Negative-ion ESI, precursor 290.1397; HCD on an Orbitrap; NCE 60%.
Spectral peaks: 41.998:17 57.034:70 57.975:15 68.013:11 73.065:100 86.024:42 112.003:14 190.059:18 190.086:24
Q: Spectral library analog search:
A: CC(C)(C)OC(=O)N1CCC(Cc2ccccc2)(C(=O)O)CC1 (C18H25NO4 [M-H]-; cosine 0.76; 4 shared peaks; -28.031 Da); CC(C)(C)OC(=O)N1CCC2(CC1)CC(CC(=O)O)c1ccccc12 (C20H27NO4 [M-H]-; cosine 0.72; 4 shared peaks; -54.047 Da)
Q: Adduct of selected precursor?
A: [M-H]-
Q: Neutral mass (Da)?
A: 291.1471
Q: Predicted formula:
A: C16H21NO4
Q: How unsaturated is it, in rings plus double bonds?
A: 7
Q: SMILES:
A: CC(C)(C)OC(=O)N1CC(c2ccccc2)CC1C(=O)O
